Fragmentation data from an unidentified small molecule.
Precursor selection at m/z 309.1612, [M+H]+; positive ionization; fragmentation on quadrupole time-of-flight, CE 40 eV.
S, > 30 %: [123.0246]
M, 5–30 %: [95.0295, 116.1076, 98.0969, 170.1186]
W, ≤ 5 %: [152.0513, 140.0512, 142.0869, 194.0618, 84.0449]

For [M+H]+ the neutral molecule weighs 309.1612 - 1.0073 = 308.1539.
Note: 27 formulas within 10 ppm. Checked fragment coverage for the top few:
C16H21FN2O3 +1.0 ppm, 100%
C19H20N2O2 +4.7 ppm, 93%
C24H20 -8.4 ppm, 70%
C12H17FN8O +9.7 ppm, 95%
Anyone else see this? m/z 170.1186 fits C9H16NO2+ from C16H21FN2O3 but nothing from C12H17FN8O.
Fragment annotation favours C16H21FN2O3, with a +1.0 ppm error and RDBE of 7.
Here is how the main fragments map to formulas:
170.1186 C9H16NO2+, loss of C7H6FNO
123.0246 C7H4FO+, loss of C9H18N2O2
116.1076 C6H14NO+, loss of C10H8FNO2
98.0969 C6H12N+, loss of C10H10FNO3
95.0295 C6H4F+, loss of C10H18N2O3
Cleaved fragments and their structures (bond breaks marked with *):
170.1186 *CCC(=O)N1CC(C)OC(C)C1
123.0246 *C(=O)c1ccc(F)cc1
116.1076 *N1CC(C)OC(C)C1
95.0295 *c1ccc(F)cc1
Our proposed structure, CC1CN(C(=O)CCNC(=O)c2ccc(F)cc2)CC(C)O1, matches the formula C16H21FN2O3.
Mirror-image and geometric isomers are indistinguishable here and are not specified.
